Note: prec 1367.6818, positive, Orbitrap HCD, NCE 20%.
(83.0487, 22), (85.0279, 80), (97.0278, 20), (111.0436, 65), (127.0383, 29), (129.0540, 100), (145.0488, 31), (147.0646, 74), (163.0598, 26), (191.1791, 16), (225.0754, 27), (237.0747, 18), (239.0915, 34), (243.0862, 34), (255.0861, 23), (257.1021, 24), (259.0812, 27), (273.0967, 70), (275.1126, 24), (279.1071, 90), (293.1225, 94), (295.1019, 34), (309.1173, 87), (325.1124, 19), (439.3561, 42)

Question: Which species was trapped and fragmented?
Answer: [M+H]+
Question: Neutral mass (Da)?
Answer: 1366.6769
Question: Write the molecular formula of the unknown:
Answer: C65H106O30
Question: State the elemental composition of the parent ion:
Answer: C65H107O30+
Question: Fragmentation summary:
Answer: 309.1173 C12H21O9+; 293.1225 C12H21O8+; 279.1071 C11H19O8+; 129.0540 C6H9O3+; 85.0279 C4H5O2+
Question: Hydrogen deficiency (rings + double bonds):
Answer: 13
Question: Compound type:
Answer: Lipids and lipid-like molecules > Prenol lipids
Question: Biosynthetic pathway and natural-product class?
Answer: Terpenoids / Triterpenoids / Oleanane triterpenoids
Question: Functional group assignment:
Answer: ester; alcohol; glycoside
Question: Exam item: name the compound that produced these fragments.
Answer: Hederacolchiside E
Question: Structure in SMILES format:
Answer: CC1OC(OC2C(CO)OC(OCC3OC(OC(=O)C45CCC(C)(C)CC4C4=CCC6C7(C)CCC(OC8OCC(OC9OC(CO)C(O)C(O)C9O)C(O)C8OC8OC(C)C(O)C(O)C8O)C(C)(C)C7CCC6(C)C4(C)CC5)C(O)C(O)C3O)C(O)C2O)C(O)C(O)C1O
Question: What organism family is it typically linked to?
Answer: Araliaceae
